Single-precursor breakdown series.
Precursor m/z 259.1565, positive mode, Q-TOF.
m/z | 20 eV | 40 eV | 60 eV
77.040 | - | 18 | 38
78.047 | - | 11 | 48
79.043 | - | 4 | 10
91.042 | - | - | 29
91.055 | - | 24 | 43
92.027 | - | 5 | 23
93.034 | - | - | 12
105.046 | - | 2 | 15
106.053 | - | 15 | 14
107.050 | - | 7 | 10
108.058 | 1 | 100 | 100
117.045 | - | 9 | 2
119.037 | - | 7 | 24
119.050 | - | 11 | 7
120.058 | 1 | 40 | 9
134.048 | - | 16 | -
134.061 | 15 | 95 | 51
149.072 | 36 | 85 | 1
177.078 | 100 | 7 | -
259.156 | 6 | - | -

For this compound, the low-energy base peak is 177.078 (C8H9N4O+) and the high-energy base peak is 108.058 (C5H6N3+).
adduct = [M+H]+
formula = C14H18N4O
smiles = COc1cccc(-c2nnn(CC3CCCC3)n2)c1
